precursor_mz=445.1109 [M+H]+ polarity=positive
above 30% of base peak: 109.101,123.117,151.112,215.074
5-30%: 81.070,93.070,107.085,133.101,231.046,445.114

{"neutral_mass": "444.1041", "formula": "C20H26Cl2N2O3S", "smiles": "C1CC2CC(=O)C1(CS(=O)(=O)N1CCN(c3cc(Cl)ccc3Cl)CC1)C2(C)C", "instrument": "Orbitrap ID-X", "collision_energy": "NCE 30"}
